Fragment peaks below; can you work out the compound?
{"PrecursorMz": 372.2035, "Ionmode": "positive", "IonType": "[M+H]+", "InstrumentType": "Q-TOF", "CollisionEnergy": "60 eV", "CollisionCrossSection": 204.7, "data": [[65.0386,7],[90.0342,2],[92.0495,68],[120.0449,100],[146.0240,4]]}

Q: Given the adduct [M+H]+, what is the neutral mass? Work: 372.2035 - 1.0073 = 371.1962 Da.
Formula: C19H25N5O3, +1.3 ppm, RDBE 10 (one of 50 candidates at 10 ppm).
With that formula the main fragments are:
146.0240 C8H4NO2+, loss of C11H22N4O
120.0449 C7H6NO+, loss of C12H20N4O2
92.0495 C6H6N+, loss of C13H20N4O3
65.0386 C5H5+, loss of C14H21N5O3
Likely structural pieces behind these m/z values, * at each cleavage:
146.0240 *C(=O)Nc1ccc(C(*)=O)cc1
92.0495 *Nc1ccc(*)cc1
The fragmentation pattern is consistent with Cc1noc(C2CCN(C(=O)c3ccc(NC(=O)NC(C)C)cc3)CC2)n1, formula C19H25N5O3.
